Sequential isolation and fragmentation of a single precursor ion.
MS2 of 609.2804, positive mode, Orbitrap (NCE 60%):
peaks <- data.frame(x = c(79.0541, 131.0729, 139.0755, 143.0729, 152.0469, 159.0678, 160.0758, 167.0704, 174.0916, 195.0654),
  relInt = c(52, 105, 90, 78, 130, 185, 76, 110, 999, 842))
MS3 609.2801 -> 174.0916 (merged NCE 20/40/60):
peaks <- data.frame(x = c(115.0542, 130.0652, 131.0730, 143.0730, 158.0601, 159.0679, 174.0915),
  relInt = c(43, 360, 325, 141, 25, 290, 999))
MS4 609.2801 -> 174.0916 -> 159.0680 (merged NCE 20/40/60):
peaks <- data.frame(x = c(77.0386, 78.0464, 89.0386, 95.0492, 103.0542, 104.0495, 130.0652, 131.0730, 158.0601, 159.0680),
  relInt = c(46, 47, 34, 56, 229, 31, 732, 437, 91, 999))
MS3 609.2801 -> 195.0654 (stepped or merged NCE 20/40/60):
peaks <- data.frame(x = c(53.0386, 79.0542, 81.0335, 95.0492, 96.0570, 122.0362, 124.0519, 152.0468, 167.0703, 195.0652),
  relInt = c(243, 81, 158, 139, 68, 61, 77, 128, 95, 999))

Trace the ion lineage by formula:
C33H41N2O9+ -(C22H29NO8)-> C11H12NO+ -(CH3)-> C10H9NO+
C33H41N2O9+ -(C23H30N2O5)-> C10H11O4+
Adduct	[M+H]+
Formula	C33H40N2O9
Class	Alkaloids and derivatives / Yohimbine alkaloids
Name	reserpine
Smiles	COC(=O)C1C2CC3c4[nH]c5cc(OC)ccc5c4CCN3CC2CC(OC(=O)c2cc(OC)c(OC)c(OC)c2)C1OC
